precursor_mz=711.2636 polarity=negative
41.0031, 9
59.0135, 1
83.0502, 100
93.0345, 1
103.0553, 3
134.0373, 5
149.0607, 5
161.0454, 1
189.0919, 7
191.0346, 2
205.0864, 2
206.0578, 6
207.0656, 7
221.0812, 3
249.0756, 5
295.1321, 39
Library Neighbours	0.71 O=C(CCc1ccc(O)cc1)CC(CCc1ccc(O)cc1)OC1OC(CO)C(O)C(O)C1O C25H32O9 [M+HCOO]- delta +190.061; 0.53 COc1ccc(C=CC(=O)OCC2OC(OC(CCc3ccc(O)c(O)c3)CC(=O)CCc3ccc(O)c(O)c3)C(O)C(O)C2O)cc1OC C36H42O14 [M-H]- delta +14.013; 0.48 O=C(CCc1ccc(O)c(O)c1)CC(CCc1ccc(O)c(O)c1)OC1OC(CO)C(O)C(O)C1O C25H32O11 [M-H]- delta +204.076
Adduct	[M+HCOO]-
Formula	C36H42O12
Precursor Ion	C37H43O14-
Class	Linear diarylheptanoids
Smiles	c1(OC)cc(C=CC(=O)OCC2OC(OC(CCc3ccc(O)cc3)CC(=O)CCc3ccc(O)cc3)C(O)C(O)C2O)ccc1OC
Instrument	Orbitrap ID-X, MSn scans merged into one pseudo-MS2
Collision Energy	stepped or merged NCE 15/20/40/60
